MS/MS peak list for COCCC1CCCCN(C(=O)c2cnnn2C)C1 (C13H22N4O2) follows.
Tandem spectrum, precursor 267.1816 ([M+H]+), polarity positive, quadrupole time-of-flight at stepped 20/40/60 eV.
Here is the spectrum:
- 79.0550(7) C6H7+
- 81.0701(5) C6H9+
- 82.0294(4) C4H4NO+
- 84.0447(4) C4H6NO+
- 84.0808(5) C5H10N+
- 86.0606(5) C4H8NO+
- 109.1023(6) C8H13+
- 110.0970(6) C7H12N+
- 124.1127(24) C8H14N+
- 126.1275(3) C8H16N+
- 152.1077(36) C9H14NO+
- 156.1390(8) C9H18NO+
- 184.1335(12) C10H18NO2+
- 196.1335(3)
- 207.1496(3)
- 235.1551(10) C12H19N4O+
- 239.1754(38)
- 267.1815(100) C13H23N4O2+
Collision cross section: 160.7
